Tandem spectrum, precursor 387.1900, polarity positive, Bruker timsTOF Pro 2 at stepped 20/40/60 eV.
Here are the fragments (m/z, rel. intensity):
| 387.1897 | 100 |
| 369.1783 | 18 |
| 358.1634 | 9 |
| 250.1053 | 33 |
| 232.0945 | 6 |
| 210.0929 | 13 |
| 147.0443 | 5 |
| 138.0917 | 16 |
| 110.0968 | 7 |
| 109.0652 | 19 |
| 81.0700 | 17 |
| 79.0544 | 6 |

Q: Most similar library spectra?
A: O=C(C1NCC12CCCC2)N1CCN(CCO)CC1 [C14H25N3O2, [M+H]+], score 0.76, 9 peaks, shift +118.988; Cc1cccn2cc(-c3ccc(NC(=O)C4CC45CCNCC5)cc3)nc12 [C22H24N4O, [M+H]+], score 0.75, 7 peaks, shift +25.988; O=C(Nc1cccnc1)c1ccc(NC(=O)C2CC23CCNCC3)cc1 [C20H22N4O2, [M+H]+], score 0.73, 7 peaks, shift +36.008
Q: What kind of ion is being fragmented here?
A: [M+H]+
Q: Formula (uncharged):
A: C19H25F3N2O3
Q: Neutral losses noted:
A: H2O (water) to 369.1783
Q: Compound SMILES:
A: CN(CC(O)COc1ccccc1C(F)(F)F)C(=O)C1CC12CCNCC2
